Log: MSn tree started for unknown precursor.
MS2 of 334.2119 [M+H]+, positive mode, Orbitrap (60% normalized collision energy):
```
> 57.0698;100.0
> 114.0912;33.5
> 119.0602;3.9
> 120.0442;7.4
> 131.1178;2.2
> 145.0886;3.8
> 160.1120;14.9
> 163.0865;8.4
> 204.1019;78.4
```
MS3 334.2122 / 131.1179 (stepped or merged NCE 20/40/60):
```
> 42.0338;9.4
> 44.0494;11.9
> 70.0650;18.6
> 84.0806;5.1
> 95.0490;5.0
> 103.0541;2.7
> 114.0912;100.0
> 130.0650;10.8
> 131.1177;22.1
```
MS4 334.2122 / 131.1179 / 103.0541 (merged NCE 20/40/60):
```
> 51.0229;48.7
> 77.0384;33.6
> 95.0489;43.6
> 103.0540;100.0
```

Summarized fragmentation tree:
C18H28N3O3+, minus C12H13NO2 gives C6H15N2O+
What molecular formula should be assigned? C18H27N3O3
Can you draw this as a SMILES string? CC(C)(C)C(=O)Nc1ccccc1C(=O)NCCN1CCOCC1
